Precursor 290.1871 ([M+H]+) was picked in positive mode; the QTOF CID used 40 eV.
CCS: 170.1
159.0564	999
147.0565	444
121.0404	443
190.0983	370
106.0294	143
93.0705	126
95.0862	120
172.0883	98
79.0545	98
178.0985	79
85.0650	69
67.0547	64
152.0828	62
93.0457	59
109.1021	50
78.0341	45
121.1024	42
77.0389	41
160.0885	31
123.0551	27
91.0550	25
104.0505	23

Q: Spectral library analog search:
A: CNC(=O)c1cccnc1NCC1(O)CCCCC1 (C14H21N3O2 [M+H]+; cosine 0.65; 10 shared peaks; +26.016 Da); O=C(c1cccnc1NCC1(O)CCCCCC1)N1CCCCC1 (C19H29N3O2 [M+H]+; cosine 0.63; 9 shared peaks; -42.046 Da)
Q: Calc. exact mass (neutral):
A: 289.1790
Q: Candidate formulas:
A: C16H23N3O2 (+2.8 ppm), C11H24ClN7 (+5.7 ppm), C11H23F4N3O (+7.3 ppm), C13H27N3O2S (-8.9 ppm); 10 CHNOPSFCl formulas within 10 ppm
Q: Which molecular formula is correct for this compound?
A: C16H23N3O2
Q: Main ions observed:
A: 159.0564 C9H7N2O+; 147.0565 C8H7N2O+; 121.0404 C6H5N2O+
Q: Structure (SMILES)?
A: CNC(=O)c1cccnc1NC1CCOC2(CCCC2)C1
